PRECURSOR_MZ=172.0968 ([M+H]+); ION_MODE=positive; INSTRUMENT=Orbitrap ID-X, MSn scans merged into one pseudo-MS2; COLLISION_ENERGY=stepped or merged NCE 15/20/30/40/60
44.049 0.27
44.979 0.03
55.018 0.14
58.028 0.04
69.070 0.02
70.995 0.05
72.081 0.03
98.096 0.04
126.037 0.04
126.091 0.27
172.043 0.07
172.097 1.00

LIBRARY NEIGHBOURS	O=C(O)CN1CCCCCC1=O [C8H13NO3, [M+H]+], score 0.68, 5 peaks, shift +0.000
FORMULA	C8H13NO3
NEUTRAL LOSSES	CH2O2 (formic acid (or H2O + CO)) to 126.091
RDBE	3
GROUPS	carboxylic acid; lactam
SMILES	CN1CC(C)(C(=O)O)CCC1=O
NAME	1,3-Dimethyl-6-oxopiperidine-3-carboxylic acid
